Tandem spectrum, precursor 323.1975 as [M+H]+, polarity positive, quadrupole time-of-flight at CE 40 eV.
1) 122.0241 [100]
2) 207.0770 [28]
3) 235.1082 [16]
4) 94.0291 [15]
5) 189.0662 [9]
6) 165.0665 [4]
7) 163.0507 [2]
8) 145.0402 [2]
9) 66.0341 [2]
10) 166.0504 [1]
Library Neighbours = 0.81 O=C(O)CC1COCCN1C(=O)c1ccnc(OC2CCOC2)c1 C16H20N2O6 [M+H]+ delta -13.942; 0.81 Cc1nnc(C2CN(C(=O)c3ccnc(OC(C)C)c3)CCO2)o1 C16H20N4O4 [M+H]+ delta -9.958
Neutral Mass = 322.1893
Formula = C17H26N2O4
Fragments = 235.1082 C12H15N2O3+; 207.0770 C10H11N2O3+; 122.0241 C6H4NO2+
Smiles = CCC(C)Oc1cc(C(=O)N2CCOCC2CCOC)ccn1
